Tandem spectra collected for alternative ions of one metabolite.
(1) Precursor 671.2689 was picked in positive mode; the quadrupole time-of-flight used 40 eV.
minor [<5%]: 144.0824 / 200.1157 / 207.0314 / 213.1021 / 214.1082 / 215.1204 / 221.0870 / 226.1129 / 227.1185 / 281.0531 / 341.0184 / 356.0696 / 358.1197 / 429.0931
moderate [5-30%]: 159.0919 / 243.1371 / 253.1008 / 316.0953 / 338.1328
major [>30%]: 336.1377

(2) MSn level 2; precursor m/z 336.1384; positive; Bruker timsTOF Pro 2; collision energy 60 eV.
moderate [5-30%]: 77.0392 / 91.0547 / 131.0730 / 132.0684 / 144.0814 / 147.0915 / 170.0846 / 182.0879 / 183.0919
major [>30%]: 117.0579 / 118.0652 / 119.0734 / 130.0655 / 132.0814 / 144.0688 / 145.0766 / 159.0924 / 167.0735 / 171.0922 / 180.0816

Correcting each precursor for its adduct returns 335.1308 from 671.2689 as [2M+H]+; 335.1311 from 336.1384 as [M+H]+.
{"formula": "C16H21N3O3S", "fragments": "from the [M+H]+ precursor, 159.0924 C10H11N2+, 145.0766 C9H9N2+, 144.0688 C9H8N2+, 132.0814 C9H10N+, 117.0579 C8H7N+", "smiles": "CCS(=O)(=O)N1CCc2c(cccc2NCc2cc(C)on2)C1"}
